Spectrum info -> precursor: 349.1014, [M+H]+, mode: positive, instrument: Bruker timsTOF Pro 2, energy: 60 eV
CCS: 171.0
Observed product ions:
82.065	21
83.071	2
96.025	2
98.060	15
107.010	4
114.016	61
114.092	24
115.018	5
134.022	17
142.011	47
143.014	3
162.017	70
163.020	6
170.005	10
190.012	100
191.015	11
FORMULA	C14H15F3N2O5
SMILES	COCC1(C(=O)O)CCCN1C(=O)c1ccc(C(F)(F)F)[nH]c1=O
